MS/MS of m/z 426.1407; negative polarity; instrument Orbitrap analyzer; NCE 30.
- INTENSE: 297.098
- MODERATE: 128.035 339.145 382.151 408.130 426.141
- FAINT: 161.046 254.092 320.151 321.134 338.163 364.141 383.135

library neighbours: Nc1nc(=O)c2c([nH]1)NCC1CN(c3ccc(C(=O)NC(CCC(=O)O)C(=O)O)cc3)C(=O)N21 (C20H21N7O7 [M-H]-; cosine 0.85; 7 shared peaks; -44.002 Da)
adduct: [M-H]-
neutral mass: 427.1492
formula: C20H21N5O6
precursor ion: C20H20N5O6-
fragments: 408.130 C20H18N5O5-, 382.151 C19H20N5O4-, 364.141 C19H18N5O3-, 339.145 C18H19N4O3-, 128.035 C5H6NO3-
groups: carboxylic acid; amide; guanidine; benzene ring
smiles: NC1=NC(=O)C2C(CCc3ccc(C(=O)NC(CCC(=O)O)C(=O)O)cc3)=CN=C2N1
name: Pemetrexed (disodium hemipenta
